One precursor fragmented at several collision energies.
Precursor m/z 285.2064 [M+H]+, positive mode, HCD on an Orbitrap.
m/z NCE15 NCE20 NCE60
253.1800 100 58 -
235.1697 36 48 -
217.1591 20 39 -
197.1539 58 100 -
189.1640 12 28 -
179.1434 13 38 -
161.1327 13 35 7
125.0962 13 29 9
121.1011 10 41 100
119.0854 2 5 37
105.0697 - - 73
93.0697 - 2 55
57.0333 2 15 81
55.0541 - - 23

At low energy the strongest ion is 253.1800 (C15H25O3+), but at high energy 121.1011 (C9H13+) outgrows it.
FRAGMENTS: 253.1800 C15H25O3+, 235.1697 C15H23O2+, 217.1591 C15H21O+, 197.1539 C12H21O2+, 189.1640 C14H21+, 179.1434 C12H19O+, 161.1327 C12H17+, 125.0962 C8H13O+
FORMULA: C16H28O4
SMILES: CCCCCCC1OC23OC1CCC2CCC(O)C3O
